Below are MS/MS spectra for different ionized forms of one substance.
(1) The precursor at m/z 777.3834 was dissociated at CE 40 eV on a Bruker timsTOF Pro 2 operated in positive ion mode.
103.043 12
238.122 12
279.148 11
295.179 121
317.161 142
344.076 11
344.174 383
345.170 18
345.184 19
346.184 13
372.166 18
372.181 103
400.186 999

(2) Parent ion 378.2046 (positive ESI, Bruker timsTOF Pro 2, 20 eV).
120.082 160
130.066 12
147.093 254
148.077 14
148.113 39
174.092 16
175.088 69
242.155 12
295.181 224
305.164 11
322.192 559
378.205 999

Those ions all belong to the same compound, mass 377.1971 from 777.3834 as [2M+Na]+, 377.1973 from 378.2046 as [M+H]+.
- Provide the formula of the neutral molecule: C20H23N7O
- Annotate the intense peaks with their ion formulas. from the [2M+Na]+ precursor, 400.186 C20H23N7NaO+
- Report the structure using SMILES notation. Cc1cccc2c1N(C(=O)C1CCN(c3ccc4nnnn4n3)CC1)CCC2
